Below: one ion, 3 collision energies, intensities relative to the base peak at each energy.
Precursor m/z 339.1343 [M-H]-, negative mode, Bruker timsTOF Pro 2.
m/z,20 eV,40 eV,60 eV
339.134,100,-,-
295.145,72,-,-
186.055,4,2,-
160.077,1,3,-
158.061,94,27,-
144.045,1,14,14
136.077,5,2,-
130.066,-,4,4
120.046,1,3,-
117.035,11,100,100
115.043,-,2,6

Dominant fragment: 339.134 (C19H19N2O4-) at low energy, 117.035 (C8H5O-) at high energy.
{"formula": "C19H20N2O4", "smiles": "Cc1nc(-c2ccccc2)oc1C(=O)N1CC2CCCC2C1C(=O)O"}
